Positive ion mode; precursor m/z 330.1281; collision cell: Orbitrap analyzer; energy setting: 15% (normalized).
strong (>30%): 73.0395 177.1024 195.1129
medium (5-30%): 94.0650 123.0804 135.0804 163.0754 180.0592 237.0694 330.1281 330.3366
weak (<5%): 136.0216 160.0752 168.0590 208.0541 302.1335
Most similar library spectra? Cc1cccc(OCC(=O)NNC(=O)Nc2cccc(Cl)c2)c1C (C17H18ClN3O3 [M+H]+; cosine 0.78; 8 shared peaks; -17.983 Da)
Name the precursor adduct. [M+H]+
Provide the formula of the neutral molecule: C17H19N3O2S
Annotated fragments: 237.0694 C11H13N2O2S+, 195.1129 C10H15N2O2+, 180.0592 C8H10N3S+, 177.1024 C10H13N2O+, 163.0754 C10H11O2+, 123.0804 C8H11O+, 94.0650 C6H8N+, 73.0395 C2H5N2O+
Compound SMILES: c1(NC(=S)NNC(=O)COc2cc(C)ccc2C)ccccc1
Library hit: 2-[(2,5-dimethylphenoxy)acetyl]-N-phenylhydrazinecarbothioamide
